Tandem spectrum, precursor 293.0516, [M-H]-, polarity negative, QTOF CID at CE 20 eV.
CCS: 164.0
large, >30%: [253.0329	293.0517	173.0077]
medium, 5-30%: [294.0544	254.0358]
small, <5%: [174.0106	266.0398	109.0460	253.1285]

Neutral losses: CHN (hydrogen cyanide) to 266.0398. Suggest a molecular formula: C12H11FN4O2S. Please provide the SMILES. c1c(C)cc(S(=O)(=O)Nc2cnn(CC#N)c2)cc1F.
